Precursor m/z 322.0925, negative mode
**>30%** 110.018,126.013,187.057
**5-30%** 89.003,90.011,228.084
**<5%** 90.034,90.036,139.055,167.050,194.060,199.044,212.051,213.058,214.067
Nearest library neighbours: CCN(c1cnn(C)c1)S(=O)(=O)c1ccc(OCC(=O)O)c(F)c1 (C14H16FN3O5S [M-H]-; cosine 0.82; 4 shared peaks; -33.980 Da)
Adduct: [M-H]-
Formula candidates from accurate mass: C9H18FN7OS2 (-0.2 ppm), C13H19F2NO4S (-1.6 ppm), C16H18FNO3S (+2.0 ppm), C13H16F3NO5 (+5.3 ppm), C9H19ClN7O2P (-8.9 ppm); 56 CHNOPSFCl formulas within 10 ppm
Which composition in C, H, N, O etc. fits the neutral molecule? C16H18FNO3S
So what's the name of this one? 3-ethoxy-N-(2-ethylphenyl)-4-fluorobenzene-1-sulfonamide
Q: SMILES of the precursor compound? CCOc1cc(S(=O)(=O)Nc2ccccc2CC)ccc1F
MS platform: Bruker timsTOF Pro 2
Which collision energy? 60 eV
Collision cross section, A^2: 174.9
